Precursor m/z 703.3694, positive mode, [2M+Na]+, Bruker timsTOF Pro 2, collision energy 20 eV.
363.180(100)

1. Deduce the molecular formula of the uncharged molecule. C19H24N4O2
2. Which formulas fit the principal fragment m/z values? 363.180 C19H24N4NaO2+
